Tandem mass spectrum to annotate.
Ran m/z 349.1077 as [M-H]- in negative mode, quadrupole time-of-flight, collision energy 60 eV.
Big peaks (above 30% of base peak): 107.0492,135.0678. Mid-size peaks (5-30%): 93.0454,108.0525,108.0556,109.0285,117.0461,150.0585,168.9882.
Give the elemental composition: C16H19ClN4O3
SMILES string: COC1CN(Cc2cc(Cl)c3c(c2)OCCO3)CC1c1c[nH]nn1
